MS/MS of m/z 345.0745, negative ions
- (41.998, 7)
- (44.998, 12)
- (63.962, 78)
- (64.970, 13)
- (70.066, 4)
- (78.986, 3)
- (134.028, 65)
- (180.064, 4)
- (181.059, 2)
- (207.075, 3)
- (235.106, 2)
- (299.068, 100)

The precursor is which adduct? [M+HCOO]-. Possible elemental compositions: C16H8N6O (+1.1 ppm), C10H15F3N2O3S (+2.5 ppm), C13H9FN6O2 (-2.7 ppm), C8H18ClN4O4P (+2.9 ppm); 29 CHNOPSFCl formulas within 5 ppm. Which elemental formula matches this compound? C10H15F3N2O3S. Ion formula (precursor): C11H16F3N2O5S-. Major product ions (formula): 299.068 C10H14F3N2O3S-, 180.064 C7H9F3NO-, 134.028 C4H8NO2S-, 70.066 C4H8N-, 64.970 HO2S-, 63.962 O2S-, 41.998 CNO-. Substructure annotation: sulfone; urea; trifluoromethyl. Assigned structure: O=C(NCC1(C(F)(F)F)CC1)N1CCS(=O)(=O)CC1. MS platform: Orbitrap ID-X, MSn scans merged into one pseudo-MS2. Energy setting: stepped or merged NCE 15/20/40/60.
